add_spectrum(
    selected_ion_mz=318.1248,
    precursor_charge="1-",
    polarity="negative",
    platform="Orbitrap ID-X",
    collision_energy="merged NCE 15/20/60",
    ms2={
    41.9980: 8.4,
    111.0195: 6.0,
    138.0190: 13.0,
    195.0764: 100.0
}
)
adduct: [M-H]-
candidate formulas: C11H18F5N3O2 (+0.5 ppm), C12H17N9S (-2.2 ppm), C16H18FN3O3 (-3.6 ppm), C9H23FN3O6P (+3.8 ppm); 21 CHNOPSFCl formulas within 5 ppm
formula: C16H18FN3O3
fragments: 195.0764 C9H11N2O3-; 138.0190 C6H4NO3-; 41.9980 CNO-
diagnostic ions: 41.9980 = cyanate
smiles: O=C(NCC(=O)N1CCC1)C1CC(=O)N(c2ccc(F)cc2)C1
name: N-[2-(azetidin-1-yl)-2-oxoethyl]-1-(4-fluorophenyl)-5-oxopyrrolidine-3-carboxamide
